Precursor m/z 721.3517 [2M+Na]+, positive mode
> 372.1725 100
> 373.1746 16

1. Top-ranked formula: C18H27N3O2S
2. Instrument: Bruker timsTOF Pro 2
3. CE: 60 eV
4. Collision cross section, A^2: 273.8
